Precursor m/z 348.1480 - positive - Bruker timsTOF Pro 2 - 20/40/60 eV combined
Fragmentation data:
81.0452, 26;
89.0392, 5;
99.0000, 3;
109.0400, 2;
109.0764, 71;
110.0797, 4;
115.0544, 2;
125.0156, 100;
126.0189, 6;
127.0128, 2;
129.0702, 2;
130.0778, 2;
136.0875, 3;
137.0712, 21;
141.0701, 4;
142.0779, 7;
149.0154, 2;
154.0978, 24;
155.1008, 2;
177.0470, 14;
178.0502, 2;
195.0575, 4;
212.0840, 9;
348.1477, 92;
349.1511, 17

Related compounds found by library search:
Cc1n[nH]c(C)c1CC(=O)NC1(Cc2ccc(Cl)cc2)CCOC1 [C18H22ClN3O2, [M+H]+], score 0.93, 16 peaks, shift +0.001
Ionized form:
[M+H]+
Monoisotopic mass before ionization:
347.1401
Which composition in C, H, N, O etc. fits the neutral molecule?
C18H22ClN3O2
Which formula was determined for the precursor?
C18H23ClN3O2+
What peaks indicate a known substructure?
125.0156 = chlorobenzyl
Present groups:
amide; benzene ring; pyrazole; aryl chloride
Proposed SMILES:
n1cc(CC(=O)NC2(Cc3ccc(Cl)cc3)CCOC2)cn1CC
